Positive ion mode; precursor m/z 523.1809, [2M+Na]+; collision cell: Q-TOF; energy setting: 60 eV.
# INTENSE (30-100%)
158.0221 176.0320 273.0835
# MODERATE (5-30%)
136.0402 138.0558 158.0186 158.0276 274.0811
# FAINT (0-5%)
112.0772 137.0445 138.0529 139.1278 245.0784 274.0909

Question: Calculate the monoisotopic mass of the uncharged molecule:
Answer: 250.0954
Question: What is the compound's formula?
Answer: C12H14N2O4
Question: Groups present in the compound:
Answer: carboxylic acid, amide, pyridine, pyrrolidine
Question: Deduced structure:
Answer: C(C(=O)N1CCCC1C(=O)O)n1ccccc1=O
